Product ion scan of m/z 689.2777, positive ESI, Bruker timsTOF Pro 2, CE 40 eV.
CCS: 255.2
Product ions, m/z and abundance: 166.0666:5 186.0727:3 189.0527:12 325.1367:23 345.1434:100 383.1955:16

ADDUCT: [2M+H]+
FORMULA: C16H19F3N2O3
RDBE: 7
SMILES: COc1ccc(CNC(=O)NC2CC3CCC2O3)c(C(F)(F)F)c1
